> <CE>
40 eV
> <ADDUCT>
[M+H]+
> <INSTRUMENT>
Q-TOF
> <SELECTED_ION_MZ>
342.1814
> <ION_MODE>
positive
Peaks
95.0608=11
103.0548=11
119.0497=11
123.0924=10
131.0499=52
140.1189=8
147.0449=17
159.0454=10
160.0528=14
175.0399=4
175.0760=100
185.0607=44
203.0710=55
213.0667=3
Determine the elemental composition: C19H23N3O3. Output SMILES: c1cc2c(cc1C1CC1C(=O)NCCCc1cn[nH]c1C)OCCO2.
